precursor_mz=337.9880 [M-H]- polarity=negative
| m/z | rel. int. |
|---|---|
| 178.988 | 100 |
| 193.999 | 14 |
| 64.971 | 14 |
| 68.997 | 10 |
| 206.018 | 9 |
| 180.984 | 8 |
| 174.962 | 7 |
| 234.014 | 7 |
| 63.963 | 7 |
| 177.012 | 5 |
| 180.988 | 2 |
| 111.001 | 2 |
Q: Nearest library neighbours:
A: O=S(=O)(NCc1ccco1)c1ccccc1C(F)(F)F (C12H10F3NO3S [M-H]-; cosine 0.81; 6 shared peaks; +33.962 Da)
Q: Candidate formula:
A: C12H9ClF3NO3S
Q: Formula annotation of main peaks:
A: 178.988 C7H3ClF3-, 174.962 C6H4ClO2S-, 64.971 HO2S-, 63.963 O2S-
Q: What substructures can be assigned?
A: sulfonamide, benzene ring, furan, trifluoromethyl, aryl chloride
Q: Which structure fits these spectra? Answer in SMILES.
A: O=S(=O)(NCc1ccco1)c1ccc(Cl)cc1C(F)(F)F
Q: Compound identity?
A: 4-chloro-N-[(furan-2-yl)methyl]-2-(trifluoromethyl)benzene-1-sulfonamide
Q: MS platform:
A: Bruker timsTOF Pro 2
Q: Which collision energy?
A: 40 eV
Q: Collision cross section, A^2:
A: 163.3
